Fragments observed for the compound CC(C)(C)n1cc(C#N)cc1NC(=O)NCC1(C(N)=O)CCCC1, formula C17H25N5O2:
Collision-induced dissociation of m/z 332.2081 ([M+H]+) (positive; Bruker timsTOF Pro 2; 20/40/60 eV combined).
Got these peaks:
TALL, >30% | 315.1819 [C17H23N4O2+] 108.0562 [C5H6N3+] 231.1244 [C12H15N4O+] 134.0355 [C6H4N3O+]
MEDIUM, 5-30% | 126.0920 [C7H12NO+] 143.1184 [C7H15N2O+] 287.1869 [C16H23N4O+] 81.0454 [C4H5N2+] 259.1195 [C13H15N4O2+] 98.0971 [C6H12N+] 163.0621 [C7H7N4O+] 81.0707 [C6H9+] 190.0981 [C10H12N3O+]
SHORT, <5% | 164.1189 [C9H14N3+] 106.0405 [C5H4N3+] 124.0765 [C7H10NO+] 169.0974 [C8H13N2O2+] 79.0547 [C6H7+] 120.0562
